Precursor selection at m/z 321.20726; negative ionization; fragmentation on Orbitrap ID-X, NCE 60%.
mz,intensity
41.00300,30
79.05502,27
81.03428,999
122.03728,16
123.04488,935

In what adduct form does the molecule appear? [M-H]-. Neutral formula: C19H30O4. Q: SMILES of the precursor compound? CC(O)CCCCCCCCCC(=O)Cc1cc(O)cc(O)c1. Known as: 1-(3,5-dihydroxyphenyl)-12-hydroxytridecan-2-one.
